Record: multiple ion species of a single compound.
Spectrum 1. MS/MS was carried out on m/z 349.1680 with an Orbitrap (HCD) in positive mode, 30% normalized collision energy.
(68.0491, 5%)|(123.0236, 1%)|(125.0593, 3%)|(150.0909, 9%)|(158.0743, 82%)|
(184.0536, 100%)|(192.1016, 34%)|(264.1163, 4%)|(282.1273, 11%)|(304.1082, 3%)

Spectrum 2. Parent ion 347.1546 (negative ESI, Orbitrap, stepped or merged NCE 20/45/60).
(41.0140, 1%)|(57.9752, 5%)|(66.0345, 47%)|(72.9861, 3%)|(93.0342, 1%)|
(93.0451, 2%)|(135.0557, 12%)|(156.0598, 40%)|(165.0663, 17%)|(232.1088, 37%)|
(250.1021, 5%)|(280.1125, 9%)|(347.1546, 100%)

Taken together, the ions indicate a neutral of 348.1607 from 349.1680 as [M+H]+, 348.1619 from 347.1546 as [M-H]-.
FORMULA	C17H24N4O2S
FRAGMENTS	from the [M-H]- precursor, 280.1125 C13H18N3O2S-, 250.1021 C12H16N3OS-, 156.0598 C6H10N3S-, 135.0557 C7H7N2O-, 66.0345 C4H4N-
SMILES	CC(C)Cc1nnc(NC(=O)CC2(n3cccc3)CCOCC2)s1
NAME	EiM08-38804
